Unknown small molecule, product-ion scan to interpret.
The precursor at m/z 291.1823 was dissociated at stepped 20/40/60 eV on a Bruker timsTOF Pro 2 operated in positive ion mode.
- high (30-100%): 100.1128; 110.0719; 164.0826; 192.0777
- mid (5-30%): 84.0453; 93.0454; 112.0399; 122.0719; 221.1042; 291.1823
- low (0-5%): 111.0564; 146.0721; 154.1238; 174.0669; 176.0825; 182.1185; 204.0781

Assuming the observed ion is [M+H]+, M is 291.1823 - 1.0073 = 290.1750 Da.
Formula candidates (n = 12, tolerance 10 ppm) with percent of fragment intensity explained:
C8H22N10S +0.2 ppm, 82%
C15H22N4O2 +2.6 ppm, 100%
C13H27N2O3P -3.1 ppm, 81%
C8H19FN10O +7.9 ppm, 85%
Formula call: C15H22N4O2 | +2.6 ppm | RDBE 7
Key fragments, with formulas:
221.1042 C10H13N4O2+, loss of C5H10
192.0777 C9H10N3O2+, loss of C6H13N
164.0826 C8H10N3O+, loss of C7H13NO
110.0719 C5H8N3+, loss of C10H15NO2
100.1128 C6H14N+, loss of C9H9N3O2
Structural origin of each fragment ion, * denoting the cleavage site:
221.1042 *N1CC(C(=O)Nc2nccc(C)n2)CC1=O
192.0777 *C(=O)CC(*)C(=O)Nc1nccc(C)n1
110.0719 *Nc1nccc(C)n1
100.1128 *CN(*)C(CC)CC
Here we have N-(4-methylpyrimidin-2-yl)-5-oxo-1-(pentan-3-yl)pyrrolidine-3-carboxamide, C15H22N4O2, whose SMILES is CCC(CC)N1CC(C(=O)Nc2nccc(C)n2)CC1=O.
Stereochemistry: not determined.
